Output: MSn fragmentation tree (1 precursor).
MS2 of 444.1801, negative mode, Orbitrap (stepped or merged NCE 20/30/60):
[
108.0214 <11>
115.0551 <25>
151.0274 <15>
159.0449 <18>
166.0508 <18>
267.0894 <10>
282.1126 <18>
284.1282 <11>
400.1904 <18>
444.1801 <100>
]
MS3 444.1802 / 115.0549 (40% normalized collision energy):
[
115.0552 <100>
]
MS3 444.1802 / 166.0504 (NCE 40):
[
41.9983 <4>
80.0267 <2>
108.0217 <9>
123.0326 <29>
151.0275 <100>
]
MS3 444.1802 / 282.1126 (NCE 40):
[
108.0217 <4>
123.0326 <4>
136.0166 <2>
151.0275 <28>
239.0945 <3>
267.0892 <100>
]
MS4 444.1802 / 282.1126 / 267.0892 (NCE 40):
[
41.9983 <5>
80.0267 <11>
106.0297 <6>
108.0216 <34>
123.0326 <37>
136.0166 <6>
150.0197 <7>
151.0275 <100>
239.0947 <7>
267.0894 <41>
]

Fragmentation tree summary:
C27H26NO5-, minus C18H19NO5 gives C9H7-
C27H26NO5-, minus C19H18O2 gives C8H8NO3-
C27H26NO5-, minus C10H10O2 gives C17H16NO3-, minus CH3 gives C16H13NO3-
Ion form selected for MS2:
[M-H]-
Proposed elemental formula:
C27H27NO5
Tentative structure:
COc1ccc(C(=O)NC2(C(=O)O)Cc3ccccc3C2)cc1OCCc1cccc(C)c1
